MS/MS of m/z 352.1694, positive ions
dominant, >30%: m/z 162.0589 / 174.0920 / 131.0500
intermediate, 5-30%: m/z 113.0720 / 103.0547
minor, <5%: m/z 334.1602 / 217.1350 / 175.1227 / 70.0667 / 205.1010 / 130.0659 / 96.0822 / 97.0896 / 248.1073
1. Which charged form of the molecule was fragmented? [M+H]+
2. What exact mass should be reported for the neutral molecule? 351.1617
3. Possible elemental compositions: C25H21NO (-0.5 ppm), C17H25N3O3S (+1.3 ppm), C16H30ClNO3S (-3.9 ppm); 49 CHNOPSFCl formulas within 10 ppm
4. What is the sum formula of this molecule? C17H25N3O3S
5. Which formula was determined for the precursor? C17H26N3O3S+
6. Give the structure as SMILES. O=C1CC(c2ccccc2)N(CCN2CCS(=O)(=O)CC2)CCN1
7. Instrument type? Bruker timsTOF Pro 2
8. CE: 40 eV
9. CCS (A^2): 178.7
